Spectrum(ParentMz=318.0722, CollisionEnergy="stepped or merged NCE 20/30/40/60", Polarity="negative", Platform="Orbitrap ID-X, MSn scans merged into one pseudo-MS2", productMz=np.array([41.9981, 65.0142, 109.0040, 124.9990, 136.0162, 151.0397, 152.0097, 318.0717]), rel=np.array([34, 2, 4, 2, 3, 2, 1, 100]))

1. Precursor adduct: [M-H]-
2. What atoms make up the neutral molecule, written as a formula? C14H13N3O6
3. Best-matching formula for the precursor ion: C14H12N3O6-
4. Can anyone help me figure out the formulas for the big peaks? 109.0040 C4HN2O2-; 41.9981 CNO-
5. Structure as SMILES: c1(OC)cc(C=Cc2[nH]c(=O)[nH]c(=O)c2[N+](=O)[O-])ccc1OC
6. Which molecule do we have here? S.pombe lumazine synthase-IN-1
